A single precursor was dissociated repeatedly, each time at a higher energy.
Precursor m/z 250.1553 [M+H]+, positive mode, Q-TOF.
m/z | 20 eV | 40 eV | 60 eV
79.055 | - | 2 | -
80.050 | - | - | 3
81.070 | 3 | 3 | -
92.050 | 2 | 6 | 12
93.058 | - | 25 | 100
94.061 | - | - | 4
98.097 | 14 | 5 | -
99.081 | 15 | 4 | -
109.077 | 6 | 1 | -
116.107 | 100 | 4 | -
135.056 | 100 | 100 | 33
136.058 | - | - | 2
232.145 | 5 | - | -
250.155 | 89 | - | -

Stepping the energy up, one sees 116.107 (C6H14NO+) lose its lead to 93.058 (C6H7N+).
Fragments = 135.056 C7H7N2O+, 116.107 C6H14NO+, 99.081 C6H11O+, 98.097 C6H12N+, 93.058 C6H7N+, 92.050 C6H6N+
Formula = C13H19N3O2
Smiles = CC1(CO)CCCN1C(=O)NCc1cccnc1
Name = 2-(hydroxymethyl)-2-methyl-N-[(pyridin-3-yl)methyl]pyrrolidine-1-carboxamide
